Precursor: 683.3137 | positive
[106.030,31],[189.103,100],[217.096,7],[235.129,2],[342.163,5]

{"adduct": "[2M+H]+", "formula": "C19H20FN3O2", "precursor_ion": "C38H41F2N6O4+", "smiles": "O=C(c1cccnc1)N1CCCCC1C(=O)N(C)c1ccc(F)cc1", "instrument": "Bruker timsTOF Pro 2", "collision_energy": "60 eV", "ccs": "263.9"}
